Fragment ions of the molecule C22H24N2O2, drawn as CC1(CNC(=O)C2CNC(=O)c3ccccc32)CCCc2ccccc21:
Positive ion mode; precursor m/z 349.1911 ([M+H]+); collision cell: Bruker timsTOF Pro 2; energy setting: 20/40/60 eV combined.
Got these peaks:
m/z 91.054|7.5 C7H7+; 115.055|11.6 C9H7+; 116.052|5.6; 117.070|100.0 C9H9+; 128.050|5.9 C9H6N+; 134.060|11.3 C8H8NO+; 146.061|5.2 C9H8NO+; 159.118|33.4 C12H15+; 162.056|36.8 C9H8NO2+; 191.082|7.1 C10H11N2O2+; 320.165|48.0 C21H22NO2+; 349.191|26.9 C22H25N2O2+.
CCS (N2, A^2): 175.2
